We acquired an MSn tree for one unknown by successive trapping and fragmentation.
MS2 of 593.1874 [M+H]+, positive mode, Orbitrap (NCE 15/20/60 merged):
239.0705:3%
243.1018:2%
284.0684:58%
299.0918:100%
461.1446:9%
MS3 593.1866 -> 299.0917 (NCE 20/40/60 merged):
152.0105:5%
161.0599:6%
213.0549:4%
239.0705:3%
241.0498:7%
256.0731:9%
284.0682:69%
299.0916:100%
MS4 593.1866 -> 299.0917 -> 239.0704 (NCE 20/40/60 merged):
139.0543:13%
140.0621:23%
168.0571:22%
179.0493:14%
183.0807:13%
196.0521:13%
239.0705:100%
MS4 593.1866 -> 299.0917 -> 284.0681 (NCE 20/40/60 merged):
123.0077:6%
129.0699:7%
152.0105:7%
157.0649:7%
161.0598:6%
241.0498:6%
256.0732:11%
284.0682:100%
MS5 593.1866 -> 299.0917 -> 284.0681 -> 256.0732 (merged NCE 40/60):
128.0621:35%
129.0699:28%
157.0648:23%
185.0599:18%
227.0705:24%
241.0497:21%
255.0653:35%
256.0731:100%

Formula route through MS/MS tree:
C28H33O14+ -(C11H18O9)-> C17H15O5+ -(C2H4O2)-> C15H11O3+
C28H33O14+ -(C11H18O9)-> C17H15O5+ -(CH3)-> C16H12O5+ -(CO)-> C15H12O4+
Deduce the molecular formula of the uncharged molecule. C28H32O14. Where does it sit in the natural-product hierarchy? Shikimates and Phenylpropanoids / Isoflavonoids / Isoflavones. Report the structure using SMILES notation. COc1ccc(-c2coc3c(OC)c(OC4OC(COC5OCC(O)(CO)C5O)C(O)C(O)C4O)ccc3c2=O)cc1.
